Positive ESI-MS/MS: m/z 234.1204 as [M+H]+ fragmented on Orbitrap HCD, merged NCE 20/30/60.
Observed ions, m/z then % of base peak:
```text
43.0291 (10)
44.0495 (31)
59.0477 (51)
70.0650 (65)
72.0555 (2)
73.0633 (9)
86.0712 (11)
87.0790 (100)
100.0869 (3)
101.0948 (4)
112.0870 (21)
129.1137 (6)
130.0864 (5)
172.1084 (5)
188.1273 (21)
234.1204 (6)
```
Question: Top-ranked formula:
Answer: C7H15N5O4
Question: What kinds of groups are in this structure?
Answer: ester; methoxy; primary amine; nitro; guanidine
Question: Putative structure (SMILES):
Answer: COC(=O)C(N)CCCN=C(N)N[N+](=O)[O-]
